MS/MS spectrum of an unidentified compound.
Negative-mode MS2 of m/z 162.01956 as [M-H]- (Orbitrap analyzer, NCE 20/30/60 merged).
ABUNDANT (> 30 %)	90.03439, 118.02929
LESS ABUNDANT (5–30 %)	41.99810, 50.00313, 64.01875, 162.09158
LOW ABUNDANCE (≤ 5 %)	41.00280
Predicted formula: C8H5NO3
Substructures: carboxylic acid, benzene ring
Suggested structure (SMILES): O=C(O)c1onc2ccccc12
